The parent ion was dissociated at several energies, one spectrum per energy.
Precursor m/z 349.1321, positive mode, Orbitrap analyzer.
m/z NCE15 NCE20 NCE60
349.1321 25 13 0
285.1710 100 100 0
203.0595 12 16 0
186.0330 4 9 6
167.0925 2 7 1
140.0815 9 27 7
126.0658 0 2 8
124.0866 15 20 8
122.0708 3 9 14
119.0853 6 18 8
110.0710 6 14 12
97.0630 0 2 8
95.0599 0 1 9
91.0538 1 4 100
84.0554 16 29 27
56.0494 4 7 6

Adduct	[M+H]+
Formula	C16H20N4O3S
Smiles	CCC(C(=O)N1CC(S(=O)(=O)c2nncn2C)C1)c1ccccc1
